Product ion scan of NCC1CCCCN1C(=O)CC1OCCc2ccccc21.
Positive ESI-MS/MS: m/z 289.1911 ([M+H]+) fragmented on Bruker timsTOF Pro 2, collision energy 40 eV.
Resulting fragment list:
272.166 3
141.103 4
133.066 100
129.071 4
115.055 3
105.070 11
98.097 11
91.054 3
